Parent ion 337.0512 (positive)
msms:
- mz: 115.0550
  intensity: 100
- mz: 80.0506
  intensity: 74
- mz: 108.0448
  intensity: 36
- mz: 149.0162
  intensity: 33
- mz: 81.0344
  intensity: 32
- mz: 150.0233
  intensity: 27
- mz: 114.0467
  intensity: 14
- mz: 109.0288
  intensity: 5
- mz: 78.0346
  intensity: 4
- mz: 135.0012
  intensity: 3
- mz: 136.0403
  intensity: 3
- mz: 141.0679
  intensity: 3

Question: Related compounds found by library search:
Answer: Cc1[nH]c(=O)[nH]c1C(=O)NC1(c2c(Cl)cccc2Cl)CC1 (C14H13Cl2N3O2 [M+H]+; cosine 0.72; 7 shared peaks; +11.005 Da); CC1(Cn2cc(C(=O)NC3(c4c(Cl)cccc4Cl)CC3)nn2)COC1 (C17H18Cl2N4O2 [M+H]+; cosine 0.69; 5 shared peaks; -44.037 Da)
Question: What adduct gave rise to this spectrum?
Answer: [M+H]+
Question: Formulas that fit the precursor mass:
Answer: C10H3F3N10O (-1.2 ppm), C16H14Cl2N2O2 (+2.1 ppm), C9H10F2N6O4S (-3.9 ppm), C21H14Cl2 (-9.9 ppm); 125 CHNOPSFCl formulas within 10 ppm
Question: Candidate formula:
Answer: C16H14Cl2N2O2
Question: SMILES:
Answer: O=C(NC1(c2ccc(Cl)c(Cl)c2)CC1)c1ocnc1C1CC1
Question: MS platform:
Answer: Bruker timsTOF Pro 2
Question: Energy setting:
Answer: 60 eV
Question: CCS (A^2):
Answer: 178.0
